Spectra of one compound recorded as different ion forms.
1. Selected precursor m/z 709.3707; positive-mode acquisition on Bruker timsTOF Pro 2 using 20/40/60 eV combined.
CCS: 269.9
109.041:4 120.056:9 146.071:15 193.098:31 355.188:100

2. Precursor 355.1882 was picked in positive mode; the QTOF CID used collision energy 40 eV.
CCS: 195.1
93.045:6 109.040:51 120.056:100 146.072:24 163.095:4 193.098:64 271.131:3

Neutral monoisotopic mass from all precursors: 354.1817 from 709.3707 as [2M+H]+, 354.1809 from 355.1882 as [M+H]+.
formula: C18H22N6O2
fragments: from the [M+H]+ precursor, 193.098 C10H13N2O2+; 146.072 C8H8N3+; 120.056 C6H6N3+; 109.040 C5H5N2O+; 93.045 C5H5N2+
smiles: Cc1c(C(=O)NC(C)c2nnc3ccccn23)cnn1C1CCOCC1
